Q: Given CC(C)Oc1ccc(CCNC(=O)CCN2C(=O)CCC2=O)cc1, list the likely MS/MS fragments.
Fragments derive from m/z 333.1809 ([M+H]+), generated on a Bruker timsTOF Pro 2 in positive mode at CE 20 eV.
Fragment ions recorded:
{121.0658, 165} <C8H9O+>
{126.0554, 29} <C6H8NO2+>
{138.0922, 63} <C8H12NO+>
{154.0509, 999} <C7H8NO3+>
{163.1127, 262} <C11H15O+>
{180.1394, 81} <C11H18NO+>
{291.1342, 482} <C15H19N2O4+>
{333.1814, 326} <C18H25N2O4+>
CCS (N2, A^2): 179.8
